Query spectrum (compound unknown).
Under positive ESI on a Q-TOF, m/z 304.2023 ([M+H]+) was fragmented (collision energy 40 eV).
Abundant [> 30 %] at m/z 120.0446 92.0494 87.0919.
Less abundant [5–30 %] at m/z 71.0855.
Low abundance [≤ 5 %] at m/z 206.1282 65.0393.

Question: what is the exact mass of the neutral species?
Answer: 303.1947
Question: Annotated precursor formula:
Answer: C17H26N3O2+
Question: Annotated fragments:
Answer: 120.0446 C7H6NO+, 92.0494 C6H6N+, 87.0919 C4H11N2+
Question: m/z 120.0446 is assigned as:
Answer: C7H6NO+
Question: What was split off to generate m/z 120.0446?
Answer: C10H20N2O
Question: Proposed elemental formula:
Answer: C17H25N3O2
Question: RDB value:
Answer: 7
Question: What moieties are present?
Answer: amide; pyridine; piperazine
Question: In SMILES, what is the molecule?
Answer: CCC(C)(C)C(=O)N1CCN(C(=O)Cc2ccccn2)CC1
